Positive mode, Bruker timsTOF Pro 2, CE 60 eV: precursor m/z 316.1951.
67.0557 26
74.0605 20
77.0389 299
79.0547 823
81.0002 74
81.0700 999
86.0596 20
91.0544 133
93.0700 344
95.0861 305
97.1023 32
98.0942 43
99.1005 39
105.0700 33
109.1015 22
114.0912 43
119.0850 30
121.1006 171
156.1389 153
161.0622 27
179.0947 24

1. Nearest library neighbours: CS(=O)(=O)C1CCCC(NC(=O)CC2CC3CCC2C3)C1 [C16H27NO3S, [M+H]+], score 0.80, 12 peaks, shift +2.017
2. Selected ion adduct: [M+H]+
3. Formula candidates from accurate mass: C16H29NO3S (+3.2 ppm), C9H26FN7O2S (+8.1 ppm), C13H25N5O4 (-9.0 ppm); 13 CHNOPSFCl formulas within 10 ppm
4. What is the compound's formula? C16H29NO3S
5. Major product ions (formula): 93.0700 C7H9+; 81.0700 C6H9+; 79.0547 C6H7+
6. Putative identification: 3-cyclohexyl-N-(3-methanesulfonylcyclohexyl)propanamide
7. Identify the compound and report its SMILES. CS(=O)(=O)C1CCCC(NC(=O)CCC2CCCCC2)C1
